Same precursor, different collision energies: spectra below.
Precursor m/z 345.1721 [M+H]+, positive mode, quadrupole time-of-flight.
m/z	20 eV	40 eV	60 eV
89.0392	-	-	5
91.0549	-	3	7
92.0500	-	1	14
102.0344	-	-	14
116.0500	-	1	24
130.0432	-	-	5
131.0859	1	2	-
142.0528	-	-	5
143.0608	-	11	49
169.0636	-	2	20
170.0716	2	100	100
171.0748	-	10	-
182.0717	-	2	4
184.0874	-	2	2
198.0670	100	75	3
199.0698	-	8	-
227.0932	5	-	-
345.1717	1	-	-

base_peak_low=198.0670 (C11H8N3O+); base_peak_high=170.0716 (C10H8N3+)
Q: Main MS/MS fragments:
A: 198.0670 C11H8N3O+, 170.0716 C10H8N3+, 116.0500 C8H6N+, 102.0344 C7H4N+, 92.0500 C6H6N+
Q: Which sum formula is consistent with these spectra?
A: C21H20N4O
Q: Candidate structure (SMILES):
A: C1(c2ccccc2)C(C)CN1C(=O)c1cccc(Nc2cnccn2)c1
